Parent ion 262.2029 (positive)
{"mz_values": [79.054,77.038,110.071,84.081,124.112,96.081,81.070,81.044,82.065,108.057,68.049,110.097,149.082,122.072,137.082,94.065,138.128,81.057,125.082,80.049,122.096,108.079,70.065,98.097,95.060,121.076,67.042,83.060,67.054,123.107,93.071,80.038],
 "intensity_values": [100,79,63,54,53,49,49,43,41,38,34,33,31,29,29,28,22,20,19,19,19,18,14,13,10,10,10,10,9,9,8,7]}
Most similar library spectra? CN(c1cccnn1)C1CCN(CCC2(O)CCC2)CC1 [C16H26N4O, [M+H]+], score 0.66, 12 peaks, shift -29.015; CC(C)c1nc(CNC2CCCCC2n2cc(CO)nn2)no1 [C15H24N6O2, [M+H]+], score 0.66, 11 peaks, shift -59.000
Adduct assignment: [M+H]+
What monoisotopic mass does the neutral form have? 261.1953
Candidate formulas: C14H23N5 (+1.1 ppm), C11H24FN5O (-3.3 ppm), C13H28ClN3 (-5.9 ppm), C13H27NO4 (+6.2 ppm)
Predicted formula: C14H23N5
Q: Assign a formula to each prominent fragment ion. 110.071 C5H8N3+; 79.054 C6H7+; 77.038 C6H5+
What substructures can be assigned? tertiary amine, piperidine
Structure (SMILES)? Cc1nnc(NCC2CCCCN2C2CC2)nc1C
Instrument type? Bruker timsTOF Pro 2
Energy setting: 60 eV
Collision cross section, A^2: 160.5
